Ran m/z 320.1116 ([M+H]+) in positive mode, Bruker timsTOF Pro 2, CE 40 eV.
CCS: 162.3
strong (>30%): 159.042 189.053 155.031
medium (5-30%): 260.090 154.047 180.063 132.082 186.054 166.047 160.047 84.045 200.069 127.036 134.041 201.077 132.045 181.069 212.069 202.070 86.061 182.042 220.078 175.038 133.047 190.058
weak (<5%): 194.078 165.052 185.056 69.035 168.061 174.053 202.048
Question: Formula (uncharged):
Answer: C14H16F3NO4
Question: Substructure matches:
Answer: amide; alcohol; methoxy; benzene ring; trifluoromethyl
Question: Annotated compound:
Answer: rac-N-[(3R,4R)-4-hydroxyoxolan-3-yl]-2-methoxy-2-[2-(trifluoromethyl)phenyl]acetamide
Question: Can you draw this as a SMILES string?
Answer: COC(C(=O)NC1COCC1O)c1ccccc1C(F)(F)F
